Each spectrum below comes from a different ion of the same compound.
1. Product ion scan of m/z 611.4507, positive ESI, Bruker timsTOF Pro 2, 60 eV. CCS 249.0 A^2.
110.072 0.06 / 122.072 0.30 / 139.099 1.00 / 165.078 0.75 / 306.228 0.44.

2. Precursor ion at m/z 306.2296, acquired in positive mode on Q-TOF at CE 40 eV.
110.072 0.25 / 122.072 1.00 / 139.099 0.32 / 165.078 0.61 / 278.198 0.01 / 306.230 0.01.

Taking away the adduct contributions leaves 305.2217 from 611.4507 as [2M+H]+; 305.2223 from 306.2296 as [M+H]+.
{"formula": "C16H27N5O", "fragments": "from the [2M+H]+ precursor, 306.228 C16H28N5O+; 165.078 C7H9N4O+; 139.099 C6H11N4+; 122.072 C6H8N3+; 110.072 C5H8N3+", "smiles": "CC(C)CC1(CNC(=O)NCc2nnc3n2CCC3)CCC1"}
